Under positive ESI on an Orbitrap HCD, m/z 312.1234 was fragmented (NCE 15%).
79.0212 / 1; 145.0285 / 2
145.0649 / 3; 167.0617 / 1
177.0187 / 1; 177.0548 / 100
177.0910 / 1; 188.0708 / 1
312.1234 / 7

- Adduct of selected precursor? [M+H-H2O]+
- Formula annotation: C18H19NO5
- Fragment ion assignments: 177.0548 C10H9O3+
- Any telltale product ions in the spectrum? 177.0548 = feruloyl acylium
- Compound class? Cinnamic acids and derivatives / Hydroxycinnamic acids and derivatives
- Groups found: amide, phenol, alcohol, methoxy, benzene ring
- Please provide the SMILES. COc1cc(C=CC(=O)NCC(O)c2ccc(O)cc2)ccc1O
- Common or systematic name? N-Feruloyloctopamine
- Organisms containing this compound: Solanum melongena, Caroxylon tetrandrum, Solanum tuberosum, among others
